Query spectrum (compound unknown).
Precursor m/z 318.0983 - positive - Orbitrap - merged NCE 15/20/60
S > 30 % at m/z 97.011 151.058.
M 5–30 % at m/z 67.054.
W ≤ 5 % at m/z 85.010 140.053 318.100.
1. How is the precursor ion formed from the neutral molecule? [M+H]+
2. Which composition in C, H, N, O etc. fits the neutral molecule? C17H19NOS2
3. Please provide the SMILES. CSc1ccccc1NC(=O)C1(c2cccs2)CCCC1
